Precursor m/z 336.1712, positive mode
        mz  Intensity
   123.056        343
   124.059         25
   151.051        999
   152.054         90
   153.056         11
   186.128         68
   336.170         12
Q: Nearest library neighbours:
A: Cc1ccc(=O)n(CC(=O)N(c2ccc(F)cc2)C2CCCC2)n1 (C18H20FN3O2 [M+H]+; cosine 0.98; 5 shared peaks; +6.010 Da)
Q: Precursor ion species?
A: [M+H]+
Q: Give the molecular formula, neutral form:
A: C20H21N3O2
Q: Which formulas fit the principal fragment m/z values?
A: 186.128 C13H16N+, 151.051 C7H7N2O2+, 123.056 C6H7N2O+
Q: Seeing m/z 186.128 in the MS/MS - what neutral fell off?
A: C7H6N2O2
Q: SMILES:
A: CCCN(C(=O)Cn1nc(C)ccc1=O)c1cccc2ccccc12
Q: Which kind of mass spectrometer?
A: Bruker timsTOF Pro 2
Q: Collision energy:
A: 20 eV
Q: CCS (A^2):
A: 177.2
